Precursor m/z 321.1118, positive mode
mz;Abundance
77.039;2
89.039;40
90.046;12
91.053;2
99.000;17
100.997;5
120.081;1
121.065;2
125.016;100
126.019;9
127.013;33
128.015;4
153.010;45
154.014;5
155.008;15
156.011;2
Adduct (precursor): [M+H]+. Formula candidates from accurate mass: C15H17ClN4O2 (+1.6 ppm), C12H18ClFN4O3 (-1.9 ppm), C13H16N6O2S (-3.2 ppm), C13H18F6S (+3.7 ppm), C18H13FN4O (-8.8 ppm); 69 CHNOPSFCl formulas within 10 ppm. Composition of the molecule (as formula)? C15H17ClN4O2. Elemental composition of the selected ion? C15H18ClN4O2+. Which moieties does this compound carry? amide; benzene ring; piperidine; aryl chloride. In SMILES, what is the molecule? Cc1ccc(C(=O)N2CCCCC2c2nc(=O)[nH][nH]2)c(Cl)c1. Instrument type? Bruker timsTOF Pro 2. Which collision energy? 60 eV. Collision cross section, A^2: 171.1.
